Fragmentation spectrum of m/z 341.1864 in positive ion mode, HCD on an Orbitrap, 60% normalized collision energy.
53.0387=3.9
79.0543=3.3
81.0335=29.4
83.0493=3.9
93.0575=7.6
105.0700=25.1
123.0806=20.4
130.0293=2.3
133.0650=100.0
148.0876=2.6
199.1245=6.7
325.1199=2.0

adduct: [M+H]+
formula: C20H24N2O3
fragments: 133.0650 C9H9O+, 105.0700 C8H9+, 81.0335 C5H5O+
rdbe: 10
smiles: Cc1cc(C)cc(C(=O)N2CCCC(C(=O)NCc3ccco3)C2)c1
name: 1-(3,5-DIMETHYLBENZOYL)-N-[(FURAN-2-YL)METHYL]PIPERIDINE-3-CARBOXAMIDE
